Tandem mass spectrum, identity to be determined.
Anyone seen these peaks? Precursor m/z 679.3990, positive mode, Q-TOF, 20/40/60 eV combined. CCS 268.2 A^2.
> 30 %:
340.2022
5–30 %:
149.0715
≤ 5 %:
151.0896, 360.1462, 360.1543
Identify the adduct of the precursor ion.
[2M+H]+
Exact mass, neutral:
339.1947
Which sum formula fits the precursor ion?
C40H51N6O4+
Exercise: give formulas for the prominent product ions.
340.2022 C20H26N3O2+; 149.0715 C8H9N2O+
Which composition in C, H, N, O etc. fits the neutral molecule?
C20H25N3O2
Putative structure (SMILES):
CN(C)c1ccc(C(=O)N2CCC(c3ccccc3)C(CO)C2)cn1
